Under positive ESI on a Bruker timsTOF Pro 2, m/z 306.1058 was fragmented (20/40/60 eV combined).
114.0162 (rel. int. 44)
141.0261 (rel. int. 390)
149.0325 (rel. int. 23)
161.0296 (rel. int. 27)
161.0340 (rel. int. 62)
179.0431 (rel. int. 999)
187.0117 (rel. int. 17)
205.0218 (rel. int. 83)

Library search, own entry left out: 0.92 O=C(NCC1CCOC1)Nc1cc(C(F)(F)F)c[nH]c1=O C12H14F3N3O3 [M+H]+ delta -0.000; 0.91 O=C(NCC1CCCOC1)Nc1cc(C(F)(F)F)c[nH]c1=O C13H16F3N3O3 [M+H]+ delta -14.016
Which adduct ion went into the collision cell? [M+H]+
Possible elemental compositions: C12H14F3N3O3 (-0.7 ppm), C13H18F2NO3P (-2.3 ppm), C12H20ClN3O2S (+6.7 ppm); 43 CHNOPSFCl formulas within 10 ppm
Which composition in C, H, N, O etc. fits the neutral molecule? C12H14F3N3O3
Annotated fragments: 205.0218 C7H4F3N2O2+, 179.0431 C6H6F3N2O+, 161.0340 C8H5N2O2+, 141.0261 C6H3F2N2+
Inferred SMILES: O=C(Nc1cc(C(F)(F)F)c[nH]c1=O)NC1CCOCC1
